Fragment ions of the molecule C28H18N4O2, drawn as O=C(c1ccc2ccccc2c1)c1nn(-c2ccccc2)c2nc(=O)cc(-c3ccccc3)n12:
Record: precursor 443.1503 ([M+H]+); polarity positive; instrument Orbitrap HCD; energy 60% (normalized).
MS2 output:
(127.054, 9)[C10H7+] (145.064, 36) (155.048, 100) (155.060, 21)
